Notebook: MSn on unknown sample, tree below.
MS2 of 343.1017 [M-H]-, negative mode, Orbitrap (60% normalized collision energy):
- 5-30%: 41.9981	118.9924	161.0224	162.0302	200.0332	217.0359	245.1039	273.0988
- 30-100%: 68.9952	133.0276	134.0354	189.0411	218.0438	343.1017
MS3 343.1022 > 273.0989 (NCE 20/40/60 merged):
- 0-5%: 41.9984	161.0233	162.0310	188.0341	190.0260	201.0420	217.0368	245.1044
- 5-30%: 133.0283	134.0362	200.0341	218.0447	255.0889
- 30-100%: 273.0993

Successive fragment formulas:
C14H14F3N4O3- -(CHF3)-> C13H13N4O3-
Question: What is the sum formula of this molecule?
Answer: C14H15F3N4O3
Question: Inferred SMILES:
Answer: CC1(C)CN(C(=O)c2cnc3[nH]c(=O)[nH]c3c2)CC(C(F)(F)F)O1
